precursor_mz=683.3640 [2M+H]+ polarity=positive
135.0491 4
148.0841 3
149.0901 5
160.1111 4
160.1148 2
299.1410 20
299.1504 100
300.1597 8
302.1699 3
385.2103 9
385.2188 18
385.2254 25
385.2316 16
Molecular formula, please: C16H27N3O3S
Key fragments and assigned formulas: 299.1410 C14H23N2O3S+
Structure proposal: CCN(CC(=O)N(C)C)C(=O)C1CSCN1C(=O)C1CCCC1
Which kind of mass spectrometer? Bruker timsTOF Pro 2
Collision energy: 40 eV
Collision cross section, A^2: 248.3
